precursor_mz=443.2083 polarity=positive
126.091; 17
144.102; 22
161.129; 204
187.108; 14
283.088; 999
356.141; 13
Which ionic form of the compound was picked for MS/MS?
[M+H]+
Uncharged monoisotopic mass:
442.2016
Formula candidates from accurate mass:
C23H27FN4O4 (-1.4 ppm), C17H35ClN4O5S (-1.5 ppm), C14H26F4N10S (+2.6 ppm), C23H32F2O4S (+4.7 ppm); 78 CHNOPSFCl formulas within 5 ppm
Which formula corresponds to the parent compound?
C23H27FN4O4
For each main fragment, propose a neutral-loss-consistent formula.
283.088 C16H12FN2O2+, 161.129 C7H17N2O2+
Unsaturation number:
12
Structure, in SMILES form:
Cc1[nH]c(C=C2C(=O)Nc3ccc(F)cc32)c(C)c1C(=O)NCC(O)CN1CCOCC1
MS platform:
Orbitrap ID-X
Energy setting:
NCE 30
